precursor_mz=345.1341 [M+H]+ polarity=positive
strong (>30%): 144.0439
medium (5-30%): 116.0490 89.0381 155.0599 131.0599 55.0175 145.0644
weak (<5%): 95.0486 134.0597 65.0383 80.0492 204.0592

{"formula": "C20H16N4O2", "groups": "amide, benzene ring, indole", "smiles": "O=C(c1cc2ccccc2[nH]1)N1CC(c2nc(-c3ccccc3)no2)C1", "instrument": "Orbitrap ID-X", "collision_energy": "NCE 60"}
